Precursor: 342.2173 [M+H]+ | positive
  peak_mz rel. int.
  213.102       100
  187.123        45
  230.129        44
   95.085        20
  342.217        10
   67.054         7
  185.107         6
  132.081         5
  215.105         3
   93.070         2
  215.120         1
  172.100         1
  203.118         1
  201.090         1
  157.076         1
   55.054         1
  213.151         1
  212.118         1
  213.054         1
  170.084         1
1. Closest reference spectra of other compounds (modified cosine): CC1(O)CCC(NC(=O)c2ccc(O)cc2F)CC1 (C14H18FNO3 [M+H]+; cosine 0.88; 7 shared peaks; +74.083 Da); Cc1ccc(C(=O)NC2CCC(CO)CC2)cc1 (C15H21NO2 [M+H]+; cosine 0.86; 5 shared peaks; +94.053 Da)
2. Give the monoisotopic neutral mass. 341.2103
3. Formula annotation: C20H27N3O2
4. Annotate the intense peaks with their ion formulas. 230.129 C13H16N3O+, 213.102 C13H13N2O+, 187.123 C12H15N2+, 95.085 C7H11+, 67.054 C5H7+
5. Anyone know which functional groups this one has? amide; alcohol; benzene ring
6. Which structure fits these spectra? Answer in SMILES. c12cc(C(=O)NC3CCC(CO)CC3)ccc1nc(CC)c(CC)n2
7. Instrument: Orbitrap ID-X
8. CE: NCE 45
